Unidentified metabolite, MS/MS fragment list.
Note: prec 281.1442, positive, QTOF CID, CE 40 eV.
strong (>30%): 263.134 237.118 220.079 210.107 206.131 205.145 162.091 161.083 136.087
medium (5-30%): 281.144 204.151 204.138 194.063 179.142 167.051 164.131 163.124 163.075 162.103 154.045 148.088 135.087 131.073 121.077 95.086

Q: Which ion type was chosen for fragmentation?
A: [M+H]+
Q: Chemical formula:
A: C13H20N4OS
Q: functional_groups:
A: alcohol; thioether; pyrimidine
Q: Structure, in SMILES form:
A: CCCCc1c(C)nc2nc(SCCO)nn2c1C
